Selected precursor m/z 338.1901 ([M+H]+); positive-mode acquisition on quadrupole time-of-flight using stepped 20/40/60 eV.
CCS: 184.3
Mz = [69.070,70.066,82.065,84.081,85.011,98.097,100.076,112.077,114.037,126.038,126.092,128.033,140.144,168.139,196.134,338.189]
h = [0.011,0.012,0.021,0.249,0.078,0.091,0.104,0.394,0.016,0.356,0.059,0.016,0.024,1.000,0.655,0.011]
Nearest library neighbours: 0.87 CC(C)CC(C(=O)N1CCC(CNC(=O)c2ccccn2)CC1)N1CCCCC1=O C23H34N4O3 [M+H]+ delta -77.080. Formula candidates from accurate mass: C17H27N3O2S (+1.3 ppm), C14H25F6NO (-3.6 ppm), C10H24FN9OS (+5.8 ppm); 28 CHNOPSFCl formulas within 10 ppm. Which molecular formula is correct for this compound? C17H27N3O2S. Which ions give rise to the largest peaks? 196.134 C11H18NO2+; 168.139 C10H18NO+; 126.038 C6H8NS+; 112.077 C6H10NO+; 84.081 C5H10N+. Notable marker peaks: 84.081 = tetrahydropyridinium (piperidine type). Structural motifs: amide; lactam; thiazole. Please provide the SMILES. Cc1nc(C)c(CNC(=O)C(CC(C)C)N2CCCCC2=O)s1.
